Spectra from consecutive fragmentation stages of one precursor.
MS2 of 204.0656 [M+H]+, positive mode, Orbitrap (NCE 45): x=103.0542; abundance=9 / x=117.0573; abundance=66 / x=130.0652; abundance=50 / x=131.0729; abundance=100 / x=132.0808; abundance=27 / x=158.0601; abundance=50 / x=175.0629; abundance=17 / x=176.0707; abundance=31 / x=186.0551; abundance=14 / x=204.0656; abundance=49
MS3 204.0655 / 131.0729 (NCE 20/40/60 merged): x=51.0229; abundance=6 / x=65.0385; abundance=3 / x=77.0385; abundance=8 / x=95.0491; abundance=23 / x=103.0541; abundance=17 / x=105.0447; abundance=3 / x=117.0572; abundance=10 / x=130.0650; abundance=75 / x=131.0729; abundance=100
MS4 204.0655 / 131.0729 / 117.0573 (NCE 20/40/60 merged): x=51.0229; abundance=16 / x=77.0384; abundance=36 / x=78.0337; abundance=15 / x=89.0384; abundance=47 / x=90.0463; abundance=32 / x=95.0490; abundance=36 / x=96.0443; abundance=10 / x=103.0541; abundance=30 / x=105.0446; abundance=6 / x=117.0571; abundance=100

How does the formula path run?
C11H10NO3+, minus C2HO3 gives C9H9N+, minus CH2 gives C8H7N+
- What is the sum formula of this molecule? C11H9NO3
- Structure, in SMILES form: Cc1nc(-c2ccco2)ccc1C(=O)O
